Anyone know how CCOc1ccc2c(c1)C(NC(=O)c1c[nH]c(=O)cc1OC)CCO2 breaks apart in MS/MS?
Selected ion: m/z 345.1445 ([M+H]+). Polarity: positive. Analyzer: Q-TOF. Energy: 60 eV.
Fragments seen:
strong (>30%): 137.035 [C6H5N2O2+] 108.045 [C6H6NO+] 119.025 [C6H3N2O+] 94.029 [C5H4NO+] 92.014 [C5H2NO+]
medium (5-30%): 121.065 [C8H9O+] 169.061 [C7H9N2O3+] 126.055 [C6H8NO2+] 103.054 [C8H7+] 152.035 [C7H6NO3+] 77.039 [C6H5+] 91.055 [C7H7+] 151.050 [C7H7N2O2+] 93.070 [C7H9+] 76.018 [C5H2N+] 124.040 [C6H6NO2+] 149.060 [C9H9O2+]
weak (<5%): 100.040 [C4H6NO2+] 138.019 [C6H4NO3+] 78.034 [C5H4N+]
